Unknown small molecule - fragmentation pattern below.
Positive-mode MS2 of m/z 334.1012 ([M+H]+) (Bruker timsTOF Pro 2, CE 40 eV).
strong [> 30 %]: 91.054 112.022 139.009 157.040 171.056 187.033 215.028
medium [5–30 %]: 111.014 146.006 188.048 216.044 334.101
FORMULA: C19H15N3OS
SMILES: Cc1nc(Cc2ccccc2)sc1C(=O)Nc1cccc(C#N)c1
NAME: 2-benzyl-N-(3-cyanophenyl)-4-methyl-1,3-thiazole-5-carboxamide
